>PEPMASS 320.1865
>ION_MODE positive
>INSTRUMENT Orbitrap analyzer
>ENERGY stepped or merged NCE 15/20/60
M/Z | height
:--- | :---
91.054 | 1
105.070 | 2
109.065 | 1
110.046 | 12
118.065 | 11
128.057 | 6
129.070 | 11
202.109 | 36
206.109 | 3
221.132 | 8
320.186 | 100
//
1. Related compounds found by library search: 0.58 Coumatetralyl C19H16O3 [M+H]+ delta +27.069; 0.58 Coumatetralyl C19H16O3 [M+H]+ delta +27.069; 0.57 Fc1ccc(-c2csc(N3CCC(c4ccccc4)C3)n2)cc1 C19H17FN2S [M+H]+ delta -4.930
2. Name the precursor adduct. [M+H]+
3. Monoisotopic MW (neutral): 319.1797
4. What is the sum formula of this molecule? C19H21N5
5. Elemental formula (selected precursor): C19H22N5+
6. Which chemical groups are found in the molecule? benzene ring
7. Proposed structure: Cc1ccc(C2CC(c3cccc(C)c3)n3nc(N)nc3N2)cc1
